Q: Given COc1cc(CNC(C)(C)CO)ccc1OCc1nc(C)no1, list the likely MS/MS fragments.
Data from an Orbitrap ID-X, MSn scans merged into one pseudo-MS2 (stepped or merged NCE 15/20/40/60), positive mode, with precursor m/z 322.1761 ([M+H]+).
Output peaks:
   mass/charge           Int.
        43.018              2
        51.023              5
        56.013             24
        57.045              6
        67.042             19
        69.045             28
        77.038              7
        79.054              6
        89.038              2
        90.046              4
        95.049              4
        97.040             14
       107.049             42
       108.057              5
       115.050              5
       135.044             15
       136.052              9
       149.060              5
       233.092            100
